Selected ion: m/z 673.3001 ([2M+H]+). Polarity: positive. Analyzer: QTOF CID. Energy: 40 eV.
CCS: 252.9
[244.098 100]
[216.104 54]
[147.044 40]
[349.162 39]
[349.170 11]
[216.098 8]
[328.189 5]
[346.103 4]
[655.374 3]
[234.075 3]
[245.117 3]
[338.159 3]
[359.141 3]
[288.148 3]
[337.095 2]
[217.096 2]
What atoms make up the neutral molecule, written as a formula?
C20H20N2O3
Major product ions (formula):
244.098 C14H14NO3+; 216.104 C13H14NO2+; 147.044 C9H7O2+
What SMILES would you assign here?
N(C(=O)C1CCCN1C(=O)c1ccc2c(c1)CCO2)c1ccccc1
